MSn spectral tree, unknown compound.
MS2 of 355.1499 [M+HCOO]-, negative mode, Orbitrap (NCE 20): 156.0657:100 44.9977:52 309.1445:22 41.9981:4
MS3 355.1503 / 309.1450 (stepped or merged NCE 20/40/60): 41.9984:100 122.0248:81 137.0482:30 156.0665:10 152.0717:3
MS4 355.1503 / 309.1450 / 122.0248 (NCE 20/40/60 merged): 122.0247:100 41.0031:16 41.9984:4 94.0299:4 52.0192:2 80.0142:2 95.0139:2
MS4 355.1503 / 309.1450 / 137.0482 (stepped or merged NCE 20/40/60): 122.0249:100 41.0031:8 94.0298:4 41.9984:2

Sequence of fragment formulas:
C16H23N2O7-, minus CH2O2 gives C15H21N2O5-, minus C8H14NO3 gives C7H7NO2-
formula: C15H22N2O5
smiles: C1COCCC1(O)CNC(=O)Nc1ccc(OC)cc1OC
